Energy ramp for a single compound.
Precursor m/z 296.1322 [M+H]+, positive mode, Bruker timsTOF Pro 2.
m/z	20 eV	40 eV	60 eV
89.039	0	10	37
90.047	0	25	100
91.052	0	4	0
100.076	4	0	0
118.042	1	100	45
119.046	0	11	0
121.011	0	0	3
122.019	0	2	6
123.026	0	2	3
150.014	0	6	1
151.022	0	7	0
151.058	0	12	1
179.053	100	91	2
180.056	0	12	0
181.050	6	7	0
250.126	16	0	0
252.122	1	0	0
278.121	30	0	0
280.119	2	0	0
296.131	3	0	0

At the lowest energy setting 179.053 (C10H11OS+) is the base peak; at the highest, 90.047 (C7H6+) is.
Proposed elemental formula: C15H21NO3S
Translate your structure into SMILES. CCSCc1ccc(C(=O)NCC(C)(C)C(=O)O)cc1
